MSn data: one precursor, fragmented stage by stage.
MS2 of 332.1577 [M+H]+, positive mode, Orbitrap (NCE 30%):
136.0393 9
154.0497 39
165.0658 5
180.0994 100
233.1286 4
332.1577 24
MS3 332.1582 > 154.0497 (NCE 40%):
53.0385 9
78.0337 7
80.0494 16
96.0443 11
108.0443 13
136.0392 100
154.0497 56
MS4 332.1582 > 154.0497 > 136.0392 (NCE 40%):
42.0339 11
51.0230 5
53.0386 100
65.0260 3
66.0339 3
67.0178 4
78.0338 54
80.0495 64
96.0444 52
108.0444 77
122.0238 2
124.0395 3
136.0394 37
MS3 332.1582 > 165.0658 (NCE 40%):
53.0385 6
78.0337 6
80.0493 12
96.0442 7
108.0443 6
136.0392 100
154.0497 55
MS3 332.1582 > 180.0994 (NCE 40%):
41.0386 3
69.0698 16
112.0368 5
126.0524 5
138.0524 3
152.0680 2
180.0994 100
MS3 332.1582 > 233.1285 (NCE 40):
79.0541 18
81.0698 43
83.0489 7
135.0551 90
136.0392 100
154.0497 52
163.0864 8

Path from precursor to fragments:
C15H21F3N3O2+ -(C7H12F3N)-> C8H9N2O2+
C15H21F3N3O2+ -(C7H8N2O2)-> C8H13F3N+
C15H21F3N3O2+ -(C2H4F3N)-> C13H17N2O2+
Q: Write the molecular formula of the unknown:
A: C15H20F3N3O2
Q: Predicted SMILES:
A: c1(C(=O)NCC2CCN(CC(F)(F)F)CC2)cccn(C)c1=O
